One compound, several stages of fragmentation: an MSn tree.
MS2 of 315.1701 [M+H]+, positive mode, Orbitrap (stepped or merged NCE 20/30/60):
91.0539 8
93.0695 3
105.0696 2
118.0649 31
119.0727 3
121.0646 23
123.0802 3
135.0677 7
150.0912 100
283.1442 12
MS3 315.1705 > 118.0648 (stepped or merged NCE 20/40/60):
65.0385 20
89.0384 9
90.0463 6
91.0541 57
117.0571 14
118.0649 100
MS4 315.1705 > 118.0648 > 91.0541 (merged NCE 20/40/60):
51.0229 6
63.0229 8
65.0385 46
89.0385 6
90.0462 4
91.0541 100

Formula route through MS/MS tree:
C18H23N2O3+ -(C10H15NO3)-> C8H8N+ -(CHN)-> C7H7+
FORMULA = C18H22N2O3
SMILES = c1ccc(C)cc1NC(=O)NCC(OC)c1ccccc1OC
